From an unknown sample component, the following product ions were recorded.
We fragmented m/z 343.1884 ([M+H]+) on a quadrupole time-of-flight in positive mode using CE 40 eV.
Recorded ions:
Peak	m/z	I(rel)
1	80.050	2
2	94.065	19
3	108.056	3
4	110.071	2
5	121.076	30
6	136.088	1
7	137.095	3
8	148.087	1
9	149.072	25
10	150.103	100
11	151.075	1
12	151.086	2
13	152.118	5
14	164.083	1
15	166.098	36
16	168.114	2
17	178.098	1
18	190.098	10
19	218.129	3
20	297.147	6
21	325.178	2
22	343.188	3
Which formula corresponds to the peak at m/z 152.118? C8H14N3+
Single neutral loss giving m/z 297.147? C2H6O
Suggest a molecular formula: C17H22N6O2
Translate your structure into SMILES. CN(C)c1cc(C(=O)NC2CCCN(c3ccnn3C)C2=O)ccn1
